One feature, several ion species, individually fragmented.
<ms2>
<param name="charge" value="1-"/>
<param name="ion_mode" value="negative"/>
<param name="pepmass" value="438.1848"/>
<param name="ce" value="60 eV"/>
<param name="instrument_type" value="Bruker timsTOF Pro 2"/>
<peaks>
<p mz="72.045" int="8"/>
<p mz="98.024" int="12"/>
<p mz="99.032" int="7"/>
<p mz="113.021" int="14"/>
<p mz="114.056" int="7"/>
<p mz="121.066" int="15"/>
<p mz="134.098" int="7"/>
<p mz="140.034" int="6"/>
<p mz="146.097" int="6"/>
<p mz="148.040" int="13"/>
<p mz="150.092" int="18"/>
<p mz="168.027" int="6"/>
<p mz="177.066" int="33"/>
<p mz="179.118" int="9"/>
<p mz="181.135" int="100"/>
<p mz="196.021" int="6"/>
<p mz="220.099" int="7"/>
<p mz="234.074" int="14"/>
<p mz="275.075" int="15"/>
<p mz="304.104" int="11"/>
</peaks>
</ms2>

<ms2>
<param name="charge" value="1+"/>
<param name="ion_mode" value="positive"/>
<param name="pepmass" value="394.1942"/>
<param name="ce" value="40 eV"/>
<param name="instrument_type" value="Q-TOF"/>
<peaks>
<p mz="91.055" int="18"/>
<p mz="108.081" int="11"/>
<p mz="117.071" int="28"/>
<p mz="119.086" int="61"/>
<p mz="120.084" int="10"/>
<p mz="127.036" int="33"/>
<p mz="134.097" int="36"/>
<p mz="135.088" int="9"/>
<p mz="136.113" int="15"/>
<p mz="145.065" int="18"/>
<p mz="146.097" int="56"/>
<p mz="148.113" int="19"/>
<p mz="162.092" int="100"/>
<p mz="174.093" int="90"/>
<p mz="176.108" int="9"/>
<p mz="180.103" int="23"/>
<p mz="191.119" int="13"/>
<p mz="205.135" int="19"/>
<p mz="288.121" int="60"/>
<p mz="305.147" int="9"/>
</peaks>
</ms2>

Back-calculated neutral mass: 393.1866 from 438.1848 as [M+HCOO]-, 393.1869 from 394.1942 as [M+H]+.
{"formula": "C20H25F2N3O3", "fragments": "from the [M+H]+ precursor, 305.147 C17H19F2N2O+; 288.121 C17H16F2NO+; 127.036 C7H5F2+; 108.081 C7H10N+; 91.055 C7H7+", "smiles": "CC(=O)NCC12CC(C(=O)NCc3cc(F)cc(F)c3)(C1)C1(CCNCC1)O2"}
